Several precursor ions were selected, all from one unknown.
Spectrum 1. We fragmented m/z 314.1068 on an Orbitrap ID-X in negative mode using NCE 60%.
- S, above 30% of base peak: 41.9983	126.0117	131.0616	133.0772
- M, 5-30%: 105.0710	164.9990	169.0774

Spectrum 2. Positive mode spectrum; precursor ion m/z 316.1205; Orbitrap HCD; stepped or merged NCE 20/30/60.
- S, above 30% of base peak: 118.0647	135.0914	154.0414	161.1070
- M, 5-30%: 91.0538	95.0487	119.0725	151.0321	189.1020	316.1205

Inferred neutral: 315.1141 from 314.1068 as [M-H]-, 315.1132 from 316.1205 as [M+H]+
Question: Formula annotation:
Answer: C17H18ClN3O
Question: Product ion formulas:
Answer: from the [M+H]+ precursor, 189.1020 C11H13N2O+; 161.1070 C10H13N2+; 154.0414 C8H9ClN+; 135.0914 C8H11N2+; 118.0647 C8H8N+
Question: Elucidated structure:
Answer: c1ccccc1C(C)=NNC(=O)C(C)Nc1cccc(Cl)c1
